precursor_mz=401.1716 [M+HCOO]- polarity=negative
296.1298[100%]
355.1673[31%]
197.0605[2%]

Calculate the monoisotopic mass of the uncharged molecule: 356.1736
Elemental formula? C20H24N2O4
Label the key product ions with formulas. 355.1673 C20H23N2O4-, 296.1298 C18H18NO3-
Name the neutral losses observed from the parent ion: CH2O2 (formic acid from the adduct) to 355.1673
Detected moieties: amide, alcohol, methoxy, benzene ring, piperidine
What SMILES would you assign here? COc1ccc2cccc(CC(=O)N3CCCC(O)(CC(N)=O)C3)c2c1
Instrument: Bruker timsTOF Pro 2
Which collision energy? 20 eV
Collision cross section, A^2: 192.4
